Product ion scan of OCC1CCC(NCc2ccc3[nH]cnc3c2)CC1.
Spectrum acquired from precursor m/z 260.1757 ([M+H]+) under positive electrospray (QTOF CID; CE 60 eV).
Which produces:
77.039 24 C6H5+
78.034 4
89.040 2
104.050 36
131.061 100 C8H7N2+
